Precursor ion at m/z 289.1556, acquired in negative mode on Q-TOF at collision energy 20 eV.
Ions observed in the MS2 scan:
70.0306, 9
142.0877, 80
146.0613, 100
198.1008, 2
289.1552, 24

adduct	[M-H]-
neutral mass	290.1630
precursor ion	C16H21N2O3-
fragments	146.0613 C9H8NO-; 142.0877 C7H12NO2-; 70.0306 C3H4NO-
formula	C16H22N2O3
rdbe	7
groups	amide; benzene ring
smiles	CC(OCC1CC1)C(=O)NC(Cc1ccccc1)C(N)=O
